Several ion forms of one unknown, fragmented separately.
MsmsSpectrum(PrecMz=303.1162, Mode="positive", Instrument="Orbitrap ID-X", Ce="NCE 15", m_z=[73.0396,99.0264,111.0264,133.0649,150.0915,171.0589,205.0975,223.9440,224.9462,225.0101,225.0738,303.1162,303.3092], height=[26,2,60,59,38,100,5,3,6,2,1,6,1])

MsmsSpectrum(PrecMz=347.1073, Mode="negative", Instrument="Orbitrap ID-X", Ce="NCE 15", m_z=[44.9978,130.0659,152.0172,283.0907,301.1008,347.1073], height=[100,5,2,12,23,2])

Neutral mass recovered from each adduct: 302.1089 from 303.1162 as [M+H]+, 302.1091 from 347.1073 as [M+HCOO]-.
Formula: C16H18N2O2S
Fragments: from the [M+H]+ precursor, 171.0589 C7H11N2OS+, 150.0915 C9H12NO+, 133.0649 C9H9O+, 111.0264 C6H7S+, 73.0396 C2H5N2O+
Name: 1-[(1R,2S)-2-hydroxy-2,3-dihydro-1H-inden-1-yl]-3-[(5-methylthiophen-2-yl)methyl]urea
Smiles: Cc1ccc(CNC(=O)NC2c3ccccc3CC2O)s1
